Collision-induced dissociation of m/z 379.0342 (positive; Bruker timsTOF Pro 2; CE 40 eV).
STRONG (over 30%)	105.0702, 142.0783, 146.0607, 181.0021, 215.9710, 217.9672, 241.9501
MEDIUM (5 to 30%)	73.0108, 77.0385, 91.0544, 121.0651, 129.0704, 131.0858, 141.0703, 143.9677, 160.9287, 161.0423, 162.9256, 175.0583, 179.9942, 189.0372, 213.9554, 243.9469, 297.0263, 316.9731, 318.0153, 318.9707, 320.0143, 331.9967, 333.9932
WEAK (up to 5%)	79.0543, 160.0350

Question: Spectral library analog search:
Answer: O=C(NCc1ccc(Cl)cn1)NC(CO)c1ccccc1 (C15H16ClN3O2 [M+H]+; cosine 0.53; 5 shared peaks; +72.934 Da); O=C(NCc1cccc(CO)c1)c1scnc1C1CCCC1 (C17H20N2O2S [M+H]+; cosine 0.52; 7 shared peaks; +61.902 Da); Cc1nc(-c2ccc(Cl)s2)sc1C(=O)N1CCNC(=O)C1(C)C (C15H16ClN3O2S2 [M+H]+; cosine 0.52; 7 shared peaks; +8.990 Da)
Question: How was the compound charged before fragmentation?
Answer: [M+H]+
Question: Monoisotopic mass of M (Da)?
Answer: 378.0263
Question: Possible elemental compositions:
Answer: C17H15ClN2O2S2 (+1.5 ppm), C10H9F2N6O6P (-5.3 ppm), C16H14ClF3O3S (-9.3 ppm), C18H5ClF2N6 (+9.8 ppm); 209 CHNOPSFCl formulas within 10 ppm
Question: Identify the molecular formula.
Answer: C17H15ClN2O2S2
Question: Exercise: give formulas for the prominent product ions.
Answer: 241.9501 C9H5ClNOS2+; 215.9710 C8H7ClNS2+; 105.0702 C8H9+
Question: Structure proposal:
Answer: c1ccc(CNC(=O)c2sc(-c3ccc(Cl)s3)nc2C)cc1CO
